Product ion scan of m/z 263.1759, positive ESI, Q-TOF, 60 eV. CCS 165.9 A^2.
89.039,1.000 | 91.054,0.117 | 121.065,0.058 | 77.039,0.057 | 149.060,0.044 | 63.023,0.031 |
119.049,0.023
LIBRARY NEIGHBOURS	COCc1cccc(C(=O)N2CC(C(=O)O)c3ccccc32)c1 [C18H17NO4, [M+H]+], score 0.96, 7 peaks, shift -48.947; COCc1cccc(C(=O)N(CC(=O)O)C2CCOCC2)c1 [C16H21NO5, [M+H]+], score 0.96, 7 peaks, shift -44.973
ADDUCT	[M+H]+
CANDIDATE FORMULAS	C15H22N2O2 (+1.9 ppm), C12H23FN2O3 (-2.5 ppm), C14H27ClO2 (-5.1 ppm), C8H19FN8O (+7.8 ppm); 7 CHNOPSFCl formulas within 10 ppm
FORMULA	C15H22N2O2
FRAGMENTS	149.060 C9H9O2+, 121.065 C8H9O+, 91.054 C7H7+, 89.039 C7H5+, 77.039 C6H5+, 63.023 C5H3+
SMILES	CNC1CCCN(C(=O)c2cccc(COC)c2)C1
